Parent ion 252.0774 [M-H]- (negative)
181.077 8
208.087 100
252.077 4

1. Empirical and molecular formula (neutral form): C14H11N3O2
2. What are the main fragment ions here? 208.087 C13H10N3-
3. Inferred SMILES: O=C(O)c1c[nH]cc1-c1cnn(-c2ccccc2)c1
4. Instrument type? Orbitrap ID-X
5. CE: NCE 20
